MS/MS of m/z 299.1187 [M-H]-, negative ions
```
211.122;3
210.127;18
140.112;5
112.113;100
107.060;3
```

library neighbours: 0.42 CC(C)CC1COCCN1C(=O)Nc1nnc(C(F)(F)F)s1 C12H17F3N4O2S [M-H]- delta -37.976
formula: C12H20N4O3S
fragments: 112.113 C7H14N-
smiles: O=C(Nc1nnc(OC)s1)N1CCCOC(C(C)C)C1
instrument: Bruker timsTOF Pro 2
collision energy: 60 eV
ccs: 173.7
